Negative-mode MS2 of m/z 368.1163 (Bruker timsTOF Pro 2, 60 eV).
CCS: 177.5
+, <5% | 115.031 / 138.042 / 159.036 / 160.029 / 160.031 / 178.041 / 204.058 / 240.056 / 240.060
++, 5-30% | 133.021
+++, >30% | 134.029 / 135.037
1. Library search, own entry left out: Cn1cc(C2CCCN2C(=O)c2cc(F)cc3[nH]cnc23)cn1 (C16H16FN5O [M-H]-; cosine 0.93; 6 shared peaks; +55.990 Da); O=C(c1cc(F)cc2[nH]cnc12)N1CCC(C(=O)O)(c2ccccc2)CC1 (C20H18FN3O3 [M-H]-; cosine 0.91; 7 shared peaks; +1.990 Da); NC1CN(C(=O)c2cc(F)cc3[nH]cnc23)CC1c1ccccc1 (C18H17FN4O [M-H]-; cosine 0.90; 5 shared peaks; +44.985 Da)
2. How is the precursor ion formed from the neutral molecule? [M-H]-
3. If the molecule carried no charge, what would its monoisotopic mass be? 369.1237
4. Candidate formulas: C18H16FN5O3 (-0.4 ppm), C21H15N5O2 (+2.7 ppm), C14H24FNO7S (-5.9 ppm), C15H19F4NO5 (+9.9 ppm); 92 CHNOPSFCl formulas within 10 ppm
5. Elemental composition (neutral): C18H16FN5O3
6. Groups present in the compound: amide; benzene ring; pyrrolidine; imidazole; aryl fluoride
7. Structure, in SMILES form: CNC(=O)c1ncoc1C1C2CC1N(C(=O)c1cc(F)cc3[nH]cnc13)C2
